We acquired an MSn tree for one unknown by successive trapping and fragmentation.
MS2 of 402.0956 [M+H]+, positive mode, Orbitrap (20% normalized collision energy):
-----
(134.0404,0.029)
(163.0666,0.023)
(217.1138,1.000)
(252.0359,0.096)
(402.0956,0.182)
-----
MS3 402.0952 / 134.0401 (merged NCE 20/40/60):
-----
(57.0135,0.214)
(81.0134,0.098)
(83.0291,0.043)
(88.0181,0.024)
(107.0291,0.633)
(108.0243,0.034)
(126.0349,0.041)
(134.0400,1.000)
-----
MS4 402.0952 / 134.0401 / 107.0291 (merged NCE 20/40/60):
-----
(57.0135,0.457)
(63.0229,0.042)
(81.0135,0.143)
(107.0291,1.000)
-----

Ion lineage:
C19H18ClFN5S+, minus C11H13ClN4S gives C8H5FN+, minus CHN gives C7H4F+
{"formula": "C19H17ClFN5S", "smiles": "N#Cc1cc(CN2CCC(Nc3ncnc4sc(Cl)cc34)CC2)ccc1F"}
